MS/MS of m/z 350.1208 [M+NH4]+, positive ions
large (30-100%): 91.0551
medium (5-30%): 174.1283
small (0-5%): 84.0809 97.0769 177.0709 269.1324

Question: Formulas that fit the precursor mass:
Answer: C10H21O10P (-0.8 ppm), C13H20N2O4S2 (+1.6 ppm), C12H15F2N4O3P (+6.0 ppm), C21H13FO3 (+6.3 ppm), C10H16N6O5S (-10.0 ppm); 87 CHNOPSFCl formulas within 10 ppm
Question: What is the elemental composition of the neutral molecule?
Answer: C13H20N2O4S2
Question: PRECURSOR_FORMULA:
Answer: C13H24N3O4S2+
Question: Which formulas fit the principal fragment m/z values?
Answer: 97.0769 C5H9N2+; 91.0551 C7H7+; 84.0809 C5H10N+
Question: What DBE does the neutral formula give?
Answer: 5
Question: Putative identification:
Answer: N-(1-phenylmethanesulfonylpiperidin-3-yl)methanesulfonamide
Question: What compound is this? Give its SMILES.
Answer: CS(=O)(=O)NC1CCCN(S(=O)(=O)Cc2ccccc2)C1
Question: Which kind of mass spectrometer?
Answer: Bruker timsTOF Pro 2
Question: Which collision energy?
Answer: 40 eV
Question: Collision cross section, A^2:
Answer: 176.3
